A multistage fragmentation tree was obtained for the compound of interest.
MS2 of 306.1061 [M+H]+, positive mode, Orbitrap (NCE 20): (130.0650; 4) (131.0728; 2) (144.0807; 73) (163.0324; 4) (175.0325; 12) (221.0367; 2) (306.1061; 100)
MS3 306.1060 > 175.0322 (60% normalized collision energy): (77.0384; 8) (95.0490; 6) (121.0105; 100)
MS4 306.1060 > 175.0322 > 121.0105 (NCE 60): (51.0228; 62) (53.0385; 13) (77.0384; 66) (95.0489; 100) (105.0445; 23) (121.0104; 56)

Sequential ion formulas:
C18H16N3S+ -(C9H9N)-> C9H7N2S+ -(C2H2N2)-> C7H5S+
Neutral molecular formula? C18H15N3S. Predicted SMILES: Cc1cc2ccccc2n1Cc1nnc(-c2ccccc2)s1.
